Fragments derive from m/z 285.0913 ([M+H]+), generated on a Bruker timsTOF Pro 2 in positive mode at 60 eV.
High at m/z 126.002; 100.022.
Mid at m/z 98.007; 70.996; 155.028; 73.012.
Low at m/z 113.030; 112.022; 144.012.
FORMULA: C12H16N2O4S
SMILES: Cc1ncsc1C(=O)N(CC(=O)O)C1CCOCC1
NAME: 2-[1-(4-methyl-1,3-thiazol-5-yl)-N-(oxan-4-yl)formamido]acetic acid
